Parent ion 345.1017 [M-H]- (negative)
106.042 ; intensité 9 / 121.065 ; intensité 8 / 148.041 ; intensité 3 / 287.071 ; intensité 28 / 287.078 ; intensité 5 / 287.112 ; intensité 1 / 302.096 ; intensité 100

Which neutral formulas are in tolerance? C18H19ClN2O3 (+1.6 ppm), C14H20F2N4S2 (-2.2 ppm), C8H20ClFN8O2S (-3.7 ppm), C16H15F5N2O (-4.3 ppm); 89 CHNOPSFCl formulas within 10 ppm
Which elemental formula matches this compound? C18H19ClN2O3
Fragmentation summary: 302.096 C17H17ClNO2-; 287.071 C16H14ClNO2-; 121.065 C8H9O-
Putative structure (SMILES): COc1ccc(CC(=O)NC(C)(C(N)=O)c2cccc(Cl)c2)cc1
Instrument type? Bruker timsTOF Pro 2
Collision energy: 20 eV
Collision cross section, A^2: 184.1
